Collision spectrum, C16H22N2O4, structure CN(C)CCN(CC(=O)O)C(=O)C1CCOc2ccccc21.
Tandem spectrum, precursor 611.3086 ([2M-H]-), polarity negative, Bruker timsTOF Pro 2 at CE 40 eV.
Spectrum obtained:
s [>30%] at m/z 305.1497 [C16H21N2O4-], 145.0986 [C6H13N2O2-].
m [5-30%] at m/z 261.1613 [C15H21N2O2-], 190.0879 [C11H12NO2-].
w [<5%] at m/z 287.1404 [C16H19N2O3-], 159.0811.
CCS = 249.6
